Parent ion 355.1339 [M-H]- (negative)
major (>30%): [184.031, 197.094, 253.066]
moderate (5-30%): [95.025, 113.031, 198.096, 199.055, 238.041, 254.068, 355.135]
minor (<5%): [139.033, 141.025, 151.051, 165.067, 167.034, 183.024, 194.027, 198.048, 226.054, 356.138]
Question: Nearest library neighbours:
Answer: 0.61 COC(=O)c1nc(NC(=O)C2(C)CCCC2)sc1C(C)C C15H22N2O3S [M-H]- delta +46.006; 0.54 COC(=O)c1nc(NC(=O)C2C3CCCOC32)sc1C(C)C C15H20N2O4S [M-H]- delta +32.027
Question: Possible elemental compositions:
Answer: C15H30FO2PS2 (+0.8 ppm), C16H24N2O5S (+1.6 ppm), C14H26F2N2O2S2 (+2.2 ppm), C10H25N6O4PS (+4.5 ppm), C13H28N2O5S2 (-7.8 ppm); 80 CHNOPSFCl formulas within 10 ppm
Question: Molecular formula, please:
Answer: C16H24N2O5S
Question: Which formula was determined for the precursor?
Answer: C16H23N2O5S-
Question: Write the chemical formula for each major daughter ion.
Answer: 253.066 C11H13N2O3S-; 238.041 C10H10N2O3S-; 139.033 C6H7N2S-
Question: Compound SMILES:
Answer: COC(=O)c1nc(NC(=O)CCOC2CCOCC2)sc1C(C)C
Question: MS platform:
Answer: Bruker timsTOF Pro 2
Question: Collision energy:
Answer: 40 eV
Question: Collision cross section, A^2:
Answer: 189.5
